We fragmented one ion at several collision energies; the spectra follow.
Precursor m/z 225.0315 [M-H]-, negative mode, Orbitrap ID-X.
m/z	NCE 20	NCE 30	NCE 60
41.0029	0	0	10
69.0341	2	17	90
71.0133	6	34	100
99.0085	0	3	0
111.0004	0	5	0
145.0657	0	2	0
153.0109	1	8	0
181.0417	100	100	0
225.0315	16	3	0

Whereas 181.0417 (C10H10ClO-) is the most intense fragment under gentle conditions, 71.0133 (C3H3O2-) prevails under harsh ones.
- Which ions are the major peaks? 181.0417 C10H10ClO-; 71.0133 C3H3O2-; 69.0341 C4H5O-; 41.0029 C2HO-
- Neutral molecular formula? C11H11ClO3
- Candidate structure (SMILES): O=C(O)C1CC(O)(c2cccc(Cl)c2)C1
